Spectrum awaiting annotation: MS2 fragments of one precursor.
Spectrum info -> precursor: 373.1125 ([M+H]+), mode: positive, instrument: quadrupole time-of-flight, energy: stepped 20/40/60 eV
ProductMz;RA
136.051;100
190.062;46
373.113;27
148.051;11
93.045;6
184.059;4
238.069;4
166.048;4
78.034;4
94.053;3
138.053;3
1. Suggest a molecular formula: C15H15F3N4O4
2. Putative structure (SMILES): O=C(O)C1CN(C(=O)CCn2nc3ccccn3c2=O)CC1C(F)(F)F
